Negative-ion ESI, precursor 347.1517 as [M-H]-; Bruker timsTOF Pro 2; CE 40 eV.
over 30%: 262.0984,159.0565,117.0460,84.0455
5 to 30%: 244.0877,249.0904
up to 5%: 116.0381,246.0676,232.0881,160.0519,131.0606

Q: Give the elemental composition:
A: C20H20N4O2
Q: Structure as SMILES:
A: O=C(NC(CN1CCCC1=O)c1ccccc1)c1cccc2cn[nH]c12
